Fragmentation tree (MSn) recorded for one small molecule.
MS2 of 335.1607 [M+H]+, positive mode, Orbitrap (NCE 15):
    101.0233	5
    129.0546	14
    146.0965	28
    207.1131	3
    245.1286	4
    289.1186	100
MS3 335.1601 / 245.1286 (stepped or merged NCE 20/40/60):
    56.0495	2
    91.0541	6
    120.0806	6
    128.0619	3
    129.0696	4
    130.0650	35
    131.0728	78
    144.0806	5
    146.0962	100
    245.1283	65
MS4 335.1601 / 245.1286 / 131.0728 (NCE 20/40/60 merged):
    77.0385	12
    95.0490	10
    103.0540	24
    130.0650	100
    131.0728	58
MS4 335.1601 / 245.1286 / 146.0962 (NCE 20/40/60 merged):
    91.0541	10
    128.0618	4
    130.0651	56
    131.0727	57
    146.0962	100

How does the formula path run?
C17H23N2O5+, minus C3H6O3 gives C14H17N2O2+, minus C5H8NO2 gives C9H9N+
C17H23N2O5+, minus C3H6O3 gives C14H17N2O2+, minus C4H5NO2 gives C10H12N+
formula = C17H22N2O5
smiles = CCOC(=O)CCC(=O)NCC1CN(c2ccc(C)cc2)C(=O)O1
